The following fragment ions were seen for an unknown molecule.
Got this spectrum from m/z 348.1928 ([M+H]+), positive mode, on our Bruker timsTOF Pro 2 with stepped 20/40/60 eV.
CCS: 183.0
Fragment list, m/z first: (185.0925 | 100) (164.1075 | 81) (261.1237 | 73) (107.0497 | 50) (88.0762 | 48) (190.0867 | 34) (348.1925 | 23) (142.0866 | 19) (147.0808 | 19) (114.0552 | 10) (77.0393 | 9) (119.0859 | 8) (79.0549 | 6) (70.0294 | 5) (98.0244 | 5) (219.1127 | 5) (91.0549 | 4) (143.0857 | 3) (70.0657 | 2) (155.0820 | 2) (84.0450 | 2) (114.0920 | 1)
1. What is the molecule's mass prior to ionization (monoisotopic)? 347.1845
2. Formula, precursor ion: C18H26N3O4+
3. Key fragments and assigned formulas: 261.1237 C14H17N2O3+, 185.0925 C8H13N2O3+, 164.1075 C10H14NO+, 107.0497 C7H7O+, 88.0762 C4H10NO+
4. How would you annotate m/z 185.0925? C8H13N2O3+
5. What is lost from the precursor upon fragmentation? C4H9NO (morpholine) to 261.1237
6. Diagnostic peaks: 77.0393 = phenyl
7. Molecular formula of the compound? C18H25N3O4
8. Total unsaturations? 8
9. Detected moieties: amide, urea, benzene ring, morpholine
10. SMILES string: CC1CN(C(=O)NCCC(=O)N2CCOCC2)Cc2ccccc2O1
11. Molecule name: 2-methyl-N-[3-(morpholin-4-yl)-3-oxopropyl]-2,3,4,5-tetrahydro-1,4-benzoxazepine-4-carboxamide
